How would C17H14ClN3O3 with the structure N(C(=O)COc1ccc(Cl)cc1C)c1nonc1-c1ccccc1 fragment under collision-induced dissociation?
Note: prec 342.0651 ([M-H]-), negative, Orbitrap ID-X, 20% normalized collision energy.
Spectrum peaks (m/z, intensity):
LARGE, >30%:
141.0104
MEDIUM, 5-30%:
342.0643 [C17H13ClN3O3-]	239.0221	223.0271
